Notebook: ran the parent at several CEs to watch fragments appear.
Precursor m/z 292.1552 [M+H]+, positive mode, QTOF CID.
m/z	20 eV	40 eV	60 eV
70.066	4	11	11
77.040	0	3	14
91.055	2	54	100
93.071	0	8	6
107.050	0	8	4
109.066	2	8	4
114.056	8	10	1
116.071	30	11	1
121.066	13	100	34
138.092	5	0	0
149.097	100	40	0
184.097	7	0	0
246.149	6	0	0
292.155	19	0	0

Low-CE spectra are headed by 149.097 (C10H13O+); high-CE spectra are headed by 91.055 (C7H7+).
1. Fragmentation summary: 149.097 C10H13O+; 121.066 C8H9O+; 116.071 C5H10NO2+; 91.055 C7H7+; 77.040 C6H5+; 70.066 C4H8N+
2. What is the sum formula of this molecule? C16H21NO4
3. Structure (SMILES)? C1CCN(C(=O)C(CC)Oc2cccc(C)c2)C1C(=O)O
